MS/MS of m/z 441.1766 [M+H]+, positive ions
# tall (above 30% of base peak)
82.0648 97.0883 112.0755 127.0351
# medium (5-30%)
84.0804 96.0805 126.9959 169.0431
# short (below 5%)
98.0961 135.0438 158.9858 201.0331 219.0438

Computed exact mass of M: 440.1694
Formulas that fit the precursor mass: C20H26F2N4O3S (-0.1 ppm), C13H30ClFN4O9 (+1.8 ppm), C16H29ClN4O8 (+4.4 ppm), C20H23F3N4O4 (+5.0 ppm); 104 CHNOPSFCl formulas within 5 ppm
Chemical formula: C20H26F2N4O3S
Unsaturation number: 9
Output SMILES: CCCn1cc(C(=O)NCc2ccc(F)cc2F)c(S(=O)(=O)N2CCC(C)CC2)n1
Compound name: N-[(2,4-DIFLUOROPHENYL)METHYL]-3-[(4-METHYLPIPERIDIN-1-YL)SULFONYL]-1-PROPYL-1H-PYRAZOLE-4-CARBOXAMIDE
MS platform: Orbitrap ID-X
Energy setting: 60% (normalized)
